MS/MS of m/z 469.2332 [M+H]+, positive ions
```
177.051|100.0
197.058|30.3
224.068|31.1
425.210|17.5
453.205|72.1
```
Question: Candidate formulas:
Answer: C20H33FN8S2 (+1.2 ppm), C23H33FN2O7 (-2.7 ppm), C27H28N6O2 (-3.1 ppm), C24H37FN2O2S2 (-4.5 ppm); 86 CHNOPSFCl formulas within 5 ppm
Question: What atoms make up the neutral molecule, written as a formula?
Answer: C27H28N6O2
Question: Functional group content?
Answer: methoxy; tertiary amine; aniline nitrogen; benzene ring; piperazine; imidazole
Question: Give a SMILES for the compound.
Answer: O(C)c1ccc(-c2nc3ccc(-c4nc5ccc(N6CCN(C)CC6)cc5[nH]4)cc3[nH]2)cc1OC
Question: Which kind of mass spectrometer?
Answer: Orbitrap ID-X
Question: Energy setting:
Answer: NCE 60
